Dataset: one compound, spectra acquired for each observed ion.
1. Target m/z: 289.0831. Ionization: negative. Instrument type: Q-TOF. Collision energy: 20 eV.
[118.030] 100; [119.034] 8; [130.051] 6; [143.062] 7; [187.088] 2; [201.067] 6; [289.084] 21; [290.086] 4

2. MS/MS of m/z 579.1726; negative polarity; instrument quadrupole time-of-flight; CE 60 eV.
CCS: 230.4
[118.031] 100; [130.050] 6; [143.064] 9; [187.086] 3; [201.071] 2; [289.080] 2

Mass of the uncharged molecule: 290.0904 from 289.0831 as [M-H]-, 290.0899 from 579.1726 as [2M-H]-.
Identify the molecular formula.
C14H14N2O5
Can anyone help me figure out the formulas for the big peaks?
from the [2M-H]- precursor, 130.050 C5H8NO3-, 118.031 C7H4NO-
Annotated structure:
N#Cc1ccc(OCC(=O)N2CCOC(C(=O)O)C2)cc1
